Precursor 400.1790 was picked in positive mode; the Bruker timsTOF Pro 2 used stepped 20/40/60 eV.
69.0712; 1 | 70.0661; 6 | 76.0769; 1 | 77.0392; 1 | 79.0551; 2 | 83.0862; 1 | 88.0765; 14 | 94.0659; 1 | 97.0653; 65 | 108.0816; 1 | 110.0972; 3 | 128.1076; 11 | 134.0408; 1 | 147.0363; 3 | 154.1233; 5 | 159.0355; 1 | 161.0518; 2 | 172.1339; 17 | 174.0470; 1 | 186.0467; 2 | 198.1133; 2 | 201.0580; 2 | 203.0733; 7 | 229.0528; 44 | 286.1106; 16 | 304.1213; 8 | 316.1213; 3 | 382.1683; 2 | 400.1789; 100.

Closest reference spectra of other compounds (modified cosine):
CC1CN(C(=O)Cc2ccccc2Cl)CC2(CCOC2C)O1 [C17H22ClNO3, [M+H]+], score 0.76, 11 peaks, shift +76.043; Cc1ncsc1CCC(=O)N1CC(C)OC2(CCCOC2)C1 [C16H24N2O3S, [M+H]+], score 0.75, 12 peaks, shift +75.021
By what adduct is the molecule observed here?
[M+H]+
Which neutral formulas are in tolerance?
C20H22FN5O3 (+2.6 ppm), C14H24F3N5O5 (-3.1 ppm), C11H25F4N5O6 (-5.9 ppm), C19H30ClN3O2S (-7.5 ppm); 89 CHNOPSFCl formulas within 10 ppm
What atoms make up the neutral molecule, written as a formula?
C20H22FN5O3
Q: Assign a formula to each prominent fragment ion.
286.1106 C14H13FN5O+; 229.0528 C11H6FN4O+; 172.1339 C9H18NO2+; 97.0653 C6H9O+; 88.0765 C4H10NO+
What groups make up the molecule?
nitrile; urea; benzene ring; morpholine; pyrazole; aryl fluoride
Please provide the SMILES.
O=C(Nc1ccn(-c2ccc(C#N)cc2F)n1)N1CC(C)OC2(CCOC2C)C1
